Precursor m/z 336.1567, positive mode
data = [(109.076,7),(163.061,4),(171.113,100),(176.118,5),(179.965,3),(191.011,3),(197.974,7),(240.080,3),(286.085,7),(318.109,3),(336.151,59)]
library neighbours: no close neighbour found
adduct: [M+H]+
neutral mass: 335.1481
candidate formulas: C8H23ClFN7O4 (+3.0 ppm), C14H18FN7O2 (-3.5 ppm), C16H21N3O5 (+3.9 ppm); 21 CHNOPSFCl formulas within 5 ppm
formula: C16H21N3O5
smiles: CC(C(=O)Nc1ccc2c(c1)OCO2)N1CCCC(O)(C(N)=O)C1
instrument: Orbitrap ID-X
collision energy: NCE 20
